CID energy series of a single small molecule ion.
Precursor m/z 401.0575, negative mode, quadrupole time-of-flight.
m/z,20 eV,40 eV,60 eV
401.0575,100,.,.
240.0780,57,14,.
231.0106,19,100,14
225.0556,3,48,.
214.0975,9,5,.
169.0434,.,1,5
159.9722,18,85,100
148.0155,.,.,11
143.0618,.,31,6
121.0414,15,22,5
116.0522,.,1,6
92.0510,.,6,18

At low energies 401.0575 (C19H15Cl2N4O2-) dominates the spectrum; 159.9722 (C6H4Cl2N-) does so at high energies.
- Adduct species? [M-H]-
- Major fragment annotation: 240.0780 C13H10N3O2-, 231.0106 C9H9Cl2N2O-, 159.9722 C6H4Cl2N-, 143.0618 C9H7N2-, 121.0414 C6H5N2O-, 92.0510 C6H6N-
- Anyone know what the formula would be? C19H16Cl2N4O2
- Give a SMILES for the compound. CN(CC(=O)Nc1ccc(Cl)c(Cl)c1)C(=O)c1cnn(-c2ccccc2)c1
- Proposed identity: N-(3,4-dichlorophenyl)-2-[N-methyl-1-(1-phenyl-1H-pyrazol-4-yl)formamido]acetamide
